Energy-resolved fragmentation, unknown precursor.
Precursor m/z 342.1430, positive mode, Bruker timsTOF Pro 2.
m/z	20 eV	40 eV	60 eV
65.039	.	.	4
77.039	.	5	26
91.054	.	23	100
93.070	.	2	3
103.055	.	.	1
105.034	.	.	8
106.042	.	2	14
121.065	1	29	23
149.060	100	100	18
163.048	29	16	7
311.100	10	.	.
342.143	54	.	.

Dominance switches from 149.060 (C9H9O2+) to 91.054 (C7H7+) across the collision energy range.
1. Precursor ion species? [M+H]+
2. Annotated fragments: 163.048 C6H6F3N2+; 149.060 C9H9O2+; 121.065 C8H9O+; 91.054 C7H7+; 77.039 C6H5+
3. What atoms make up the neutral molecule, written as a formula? C16H18F3N3O2
4. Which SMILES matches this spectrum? c1cn(CC(F)(F)F)c(CN(C)C(=O)c2ccc(C)c(OC)c2)n1
